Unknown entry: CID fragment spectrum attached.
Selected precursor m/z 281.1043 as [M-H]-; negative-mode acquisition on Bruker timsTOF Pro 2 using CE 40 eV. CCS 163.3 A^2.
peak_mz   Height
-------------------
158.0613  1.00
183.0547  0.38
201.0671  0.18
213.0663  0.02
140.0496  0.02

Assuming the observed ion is [M-H]-, M is 281.1043 + 1.0073 = 282.1116 Da.
10 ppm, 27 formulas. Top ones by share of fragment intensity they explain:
C15H14N4O2 -0.4 ppm, 100%
C8H11FN10O +5.1 ppm, 100%
C9H19ClN4O4 +7.4 ppm, 100%
Coverage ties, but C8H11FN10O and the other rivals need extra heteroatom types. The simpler C15H14N4O2 is right (-0.4 ppm; RDBE 11).
Peak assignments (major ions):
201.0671 C11H9N2O2-, loss of C4H4N2
183.0547 C11H7N2O-, loss of C4H6N2O
158.0613 C10H8NO-, loss of C5H5N3O
Parts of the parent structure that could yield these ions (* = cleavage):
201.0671 *NC(=O)c1c(O)nc2ccccc2c1C
183.0547 *NC(=O)c1c(*)nc2ccccc2c1C
158.0613 *c1c(O)nc2ccccc2c1C
Match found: C15H14N4O2 / O=C(NCc1ncc[nH]1)c1c(O)nc2ccccc2c1C
